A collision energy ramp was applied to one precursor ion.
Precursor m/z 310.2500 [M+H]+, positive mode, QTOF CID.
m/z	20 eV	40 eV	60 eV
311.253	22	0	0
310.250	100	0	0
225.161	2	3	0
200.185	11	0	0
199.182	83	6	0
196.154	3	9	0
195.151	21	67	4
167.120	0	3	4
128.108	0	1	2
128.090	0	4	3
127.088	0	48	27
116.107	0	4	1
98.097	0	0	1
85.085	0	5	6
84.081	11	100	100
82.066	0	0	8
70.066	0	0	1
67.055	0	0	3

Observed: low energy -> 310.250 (C17H32N3O2+) base peak; high energy -> 84.081 (C5H10N+) base peak.
Fragments: 199.182 C11H23N2O+; 195.151 C11H19N2O+; 127.088 C6H11N2O+; 84.081 C5H10N+
Formula: C17H31N3O2
Smiles: CC1CN(CC2CCCN2C(=O)NCC2CCC2)CC(C)O1
